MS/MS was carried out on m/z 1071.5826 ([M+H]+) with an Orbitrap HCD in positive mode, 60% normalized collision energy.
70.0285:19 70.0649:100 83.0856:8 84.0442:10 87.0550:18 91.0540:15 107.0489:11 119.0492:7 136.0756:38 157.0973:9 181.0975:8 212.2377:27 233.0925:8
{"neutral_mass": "1070.5760", "formula": "C50H78N12O14", "precursor_ion": "C50H79N12O14+", "diagnostic_ions": "136.0756 = tyrosine immonium, 107.0489 = hydroxybenzyl, 91.0540 = benzyl/tropylium, 70.0649 = pyrrolinium (proline/pyrrolidine immonium)", "class": "Hybrid peptides", "np_class": "Amino acids and Peptides > Oligopeptides > Cyclic peptides", "smiles": "CC(C)CCCCCCCCCCC1CC(=O)NC(CC(N)=O)C(=O)NC(Cc2ccc(O)cc2)C(=O)NC(CC(N)=O)C(=O)NC(CCC(N)=O)C(=O)N2CCCC2C(=O)NC(CC(N)=O)C(=O)NC(CO)C(=O)N1", "name": "Iturin A6"}
